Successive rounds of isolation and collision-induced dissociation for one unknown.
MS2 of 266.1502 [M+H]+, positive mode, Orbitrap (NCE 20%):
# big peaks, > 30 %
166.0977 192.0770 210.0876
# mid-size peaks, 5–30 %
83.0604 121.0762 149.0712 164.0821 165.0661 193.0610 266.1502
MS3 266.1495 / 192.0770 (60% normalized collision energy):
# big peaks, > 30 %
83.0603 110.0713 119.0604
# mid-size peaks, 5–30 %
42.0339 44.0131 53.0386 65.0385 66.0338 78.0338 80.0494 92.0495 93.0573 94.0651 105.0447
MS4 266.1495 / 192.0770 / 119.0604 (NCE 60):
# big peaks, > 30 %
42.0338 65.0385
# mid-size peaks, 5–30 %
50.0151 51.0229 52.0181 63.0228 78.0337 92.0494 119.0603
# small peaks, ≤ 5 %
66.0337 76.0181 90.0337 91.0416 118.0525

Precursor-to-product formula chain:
C13H20N3O3+, minus C4H10O gives C9H10N3O2+, minus C2H3NO2 gives C7H7N2+
formula	C13H19N3O3
smiles	Cn1cc(C2C(C(=O)O)CC(=O)N2C(C)(C)C)cn1
